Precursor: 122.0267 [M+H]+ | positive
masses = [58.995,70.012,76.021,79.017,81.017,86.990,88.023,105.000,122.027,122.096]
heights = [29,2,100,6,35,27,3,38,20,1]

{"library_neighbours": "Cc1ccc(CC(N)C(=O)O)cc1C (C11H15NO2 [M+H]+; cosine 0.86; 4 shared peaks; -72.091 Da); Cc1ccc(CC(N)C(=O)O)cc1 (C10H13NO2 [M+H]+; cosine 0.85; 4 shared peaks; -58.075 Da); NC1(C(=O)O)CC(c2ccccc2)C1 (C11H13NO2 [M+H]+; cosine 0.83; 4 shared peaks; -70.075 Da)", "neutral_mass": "121.0197", "formula": "C3H7NO2S", "fragments": "105.000 C3H5O2S+, 86.990 C3H3OS+, 76.021 C2H6NS+, 58.995 C2H3S+", "groups": "carboxylic acid, primary amine, thiol", "name": "L-cysteine", "smiles": "NC(CS)C(=O)O", "instrument": "Orbitrap ID-X", "collision_energy": "15% (normalized)"}
